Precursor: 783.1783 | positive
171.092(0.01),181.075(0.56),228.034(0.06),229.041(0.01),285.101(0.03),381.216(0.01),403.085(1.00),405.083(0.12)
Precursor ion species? [2M+Na]+
Formula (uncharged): C19H16N4O3S
Structure, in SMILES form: Cc1ccccc1-n1ccnc1S(=O)(=O)Cc1noc(-c2ccccc2)n1
Which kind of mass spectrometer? Bruker timsTOF Pro 2
CE: 60 eV
Collision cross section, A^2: 266.6
